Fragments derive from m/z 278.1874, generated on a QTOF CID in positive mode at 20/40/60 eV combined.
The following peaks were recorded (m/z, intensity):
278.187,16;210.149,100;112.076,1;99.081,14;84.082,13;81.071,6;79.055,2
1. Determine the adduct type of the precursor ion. [M+H]+
2. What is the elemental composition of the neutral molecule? C15H23N3O2
3. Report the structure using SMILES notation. c1ccn(CC2CCCN2C(=O)C2(C)CCOCC2)n1
